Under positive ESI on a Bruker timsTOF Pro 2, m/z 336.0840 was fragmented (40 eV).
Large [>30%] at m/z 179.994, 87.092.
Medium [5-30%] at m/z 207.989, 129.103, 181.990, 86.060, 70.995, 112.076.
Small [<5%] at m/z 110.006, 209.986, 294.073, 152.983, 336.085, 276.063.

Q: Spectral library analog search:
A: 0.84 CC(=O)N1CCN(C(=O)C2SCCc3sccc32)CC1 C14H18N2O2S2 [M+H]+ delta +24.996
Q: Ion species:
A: [M+H]+
Q: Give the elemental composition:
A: C15H17N3O2S2
Q: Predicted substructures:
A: amide; piperazine; thiophene; thiazole
Q: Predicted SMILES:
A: CC(=O)N1CCN(C(=O)Cc2csc(-c3ccsc3)n2)CC1
